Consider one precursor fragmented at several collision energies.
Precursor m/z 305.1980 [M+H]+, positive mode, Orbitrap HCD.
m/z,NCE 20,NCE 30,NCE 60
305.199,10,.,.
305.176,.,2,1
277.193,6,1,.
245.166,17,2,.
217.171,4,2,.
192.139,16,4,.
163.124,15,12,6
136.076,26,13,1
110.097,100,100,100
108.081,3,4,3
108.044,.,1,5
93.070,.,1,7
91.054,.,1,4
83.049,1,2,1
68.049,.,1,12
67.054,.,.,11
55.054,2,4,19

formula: C16H24N4O2
smiles: COCc1cn(C2CC3CCC(C2)N3C(=O)C2CCC2)nn1
